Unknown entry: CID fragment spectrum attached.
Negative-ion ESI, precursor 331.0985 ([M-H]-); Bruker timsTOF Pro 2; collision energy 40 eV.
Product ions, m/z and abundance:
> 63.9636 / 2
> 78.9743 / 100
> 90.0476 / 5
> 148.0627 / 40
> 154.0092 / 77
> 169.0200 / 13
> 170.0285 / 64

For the [M-H]- case the neutral comes to 331.0985 + 1.0073 = 332.1058 Da.
formula_candidates=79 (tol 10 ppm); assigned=C14H16N6O2S; error=+0.7 ppm; rdbe=10
Top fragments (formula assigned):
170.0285 C7H8NO2S-, loss of C7H7N5
148.0627 C6H6N5-, loss of C8H9NO2S
90.0476 C7H6-, loss of C7H9N6O2S
78.9743 HNO2S-, loss of C14H14N5
Pieces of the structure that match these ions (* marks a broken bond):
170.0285 *Cc1ccc(S(N)(=O)=O)cc1
148.0627 *Nc1ccc2nc(C)nn2n1
90.0476 *Cc1ccc(*)cc1
78.9743 *S(N)(=O)=O
Solution: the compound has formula C14H16N6O2S and SMILES Cc1nc2ccc(NCCc3ccc(S(N)(=O)=O)cc3)nn2n1.
